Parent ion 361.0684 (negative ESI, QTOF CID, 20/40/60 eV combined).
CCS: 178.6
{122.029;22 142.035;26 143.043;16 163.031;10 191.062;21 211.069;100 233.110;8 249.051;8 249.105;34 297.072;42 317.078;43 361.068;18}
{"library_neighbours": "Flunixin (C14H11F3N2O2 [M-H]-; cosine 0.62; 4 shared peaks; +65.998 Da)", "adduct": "[M-H]-", "formula": "C14H16F2N2O5S", "fragments": "317.078 C13H15F2N2O3S-; 297.072 C13H14FN2O3S-; 211.069 C10H9F2N2O-; 191.062 C10H8FN2O-; 122.029 C3H8NO2S-", "neutral_losses": "CO2 (carbon dioxide) to 317.078", "smiles": "CCCS(=O)(=O)Nc1cc(NC(=O)C2(C(=O)O)CC2)c(F)cc1F"}
